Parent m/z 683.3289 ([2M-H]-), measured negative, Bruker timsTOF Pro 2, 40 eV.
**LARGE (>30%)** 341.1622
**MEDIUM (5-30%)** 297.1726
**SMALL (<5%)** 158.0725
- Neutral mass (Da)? 342.1692
- What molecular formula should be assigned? C18H22N4O3
- Annotated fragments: 341.1622 C18H21N4O3-, 297.1726 C17H21N4O-, 158.0725 C9H8N3-
- Functional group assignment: carboxylic acid, amide, benzene ring
- 2D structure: Cc1cc(C(=O)N2CCCC(CC(=O)O)CC2)ccc1-n1cncn1
- Identity: 2-{1-[3-methyl-4-(1H-1,2,4-triazol-1-yl)benzoyl]azepan-4-yl}acetic acid
